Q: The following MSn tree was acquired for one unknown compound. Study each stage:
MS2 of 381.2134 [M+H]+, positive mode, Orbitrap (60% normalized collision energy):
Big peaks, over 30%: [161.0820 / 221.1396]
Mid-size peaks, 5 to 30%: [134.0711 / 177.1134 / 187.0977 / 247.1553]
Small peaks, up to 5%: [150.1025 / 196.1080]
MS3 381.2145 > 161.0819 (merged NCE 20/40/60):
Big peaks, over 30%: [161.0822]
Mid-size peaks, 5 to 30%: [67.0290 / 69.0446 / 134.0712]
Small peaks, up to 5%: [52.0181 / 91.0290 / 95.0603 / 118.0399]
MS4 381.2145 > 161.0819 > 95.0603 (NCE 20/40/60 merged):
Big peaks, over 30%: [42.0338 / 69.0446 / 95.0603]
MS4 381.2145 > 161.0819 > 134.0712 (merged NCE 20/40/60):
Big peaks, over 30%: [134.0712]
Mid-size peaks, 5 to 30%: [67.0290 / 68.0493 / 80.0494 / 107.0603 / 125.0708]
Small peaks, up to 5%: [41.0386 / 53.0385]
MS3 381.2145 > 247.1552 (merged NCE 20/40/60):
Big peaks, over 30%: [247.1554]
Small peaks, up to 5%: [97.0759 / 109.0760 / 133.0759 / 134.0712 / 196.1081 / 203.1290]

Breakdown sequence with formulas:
C19H25N8O+ -(C11H16N4O)-> C8H9N4+ -(C3H2N2)-> C5H7N2+
C19H25N8O+ -(C11H16N4O)-> C8H9N4+ -(CHN)-> C7H8N3+
C19H25N8O+ -(C6H6N4)-> C13H19N4O+
Which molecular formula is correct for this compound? C19H24N8O. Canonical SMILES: c1cc2nc(N3CCN(c4nc(C)cc(N5CCOCC5)n4)CC3)ccn2n1.
